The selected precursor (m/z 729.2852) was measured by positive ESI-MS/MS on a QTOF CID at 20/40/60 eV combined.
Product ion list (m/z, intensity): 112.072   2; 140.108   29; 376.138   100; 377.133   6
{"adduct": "[2M+Na]+", "formula": "C16H18F3N5O", "precursor_ion": "C32H36F6N10NaO2+", "smiles": "FC(F)(F)c1ccc(-n2nnnc2CN2CCCC3COCC32)cc1"}
